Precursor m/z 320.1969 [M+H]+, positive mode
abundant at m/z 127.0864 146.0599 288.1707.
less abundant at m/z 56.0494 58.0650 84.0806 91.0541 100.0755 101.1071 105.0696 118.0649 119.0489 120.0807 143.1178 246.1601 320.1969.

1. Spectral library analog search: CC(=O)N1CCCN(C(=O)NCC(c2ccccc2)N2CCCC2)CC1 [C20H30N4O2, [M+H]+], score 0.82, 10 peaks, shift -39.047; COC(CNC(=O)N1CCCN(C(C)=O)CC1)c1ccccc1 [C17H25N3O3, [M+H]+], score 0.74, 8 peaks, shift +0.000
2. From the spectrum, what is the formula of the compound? C17H25N3O3
3. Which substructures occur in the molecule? amide; methoxy; urea; benzene ring
4. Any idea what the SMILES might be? COCc1ccccc1CNC(=O)N1CCCN(C(C)=O)CC1
5. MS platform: Orbitrap ID-X, MSn scans merged into one pseudo-MS2
6. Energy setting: stepped or merged NCE 15/20/30/40/60
